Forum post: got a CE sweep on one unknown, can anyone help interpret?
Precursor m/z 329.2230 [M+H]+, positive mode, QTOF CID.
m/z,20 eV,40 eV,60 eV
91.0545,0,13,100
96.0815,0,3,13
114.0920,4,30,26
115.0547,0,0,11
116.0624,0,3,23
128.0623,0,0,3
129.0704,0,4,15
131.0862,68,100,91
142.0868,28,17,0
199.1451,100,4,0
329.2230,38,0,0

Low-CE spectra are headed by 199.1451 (C10H19N2O2+); high-CE spectra are headed by 91.0545 (C7H7+).
Question: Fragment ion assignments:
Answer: 199.1451 C10H19N2O2+; 142.0868 C7H12NO2+; 131.0862 C10H11+; 129.0704 C10H9+; 116.0624 C9H8+; 115.0547 C9H7+; 114.0920 C6H12NO+; 96.0815 C6H10N+
Question: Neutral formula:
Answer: C20H28N2O2
Question: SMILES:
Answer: O=C(NC1CC1)C(O)C1CCN(C2CCCc3ccccc32)CC1
